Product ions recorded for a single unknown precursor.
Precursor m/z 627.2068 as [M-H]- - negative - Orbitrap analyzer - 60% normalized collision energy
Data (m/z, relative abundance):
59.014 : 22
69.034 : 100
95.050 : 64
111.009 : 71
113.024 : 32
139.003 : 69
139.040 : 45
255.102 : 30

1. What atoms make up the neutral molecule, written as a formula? C32H36O13
2. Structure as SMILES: CC=C1C(OC2OC(CO)C(O)C(O)C2O)OC=C2C(=O)OCCc3ccc(O)c(c3)Oc3ccc(cc3)CCOC(=O)CC21
3. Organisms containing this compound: Fraxinus uhdei
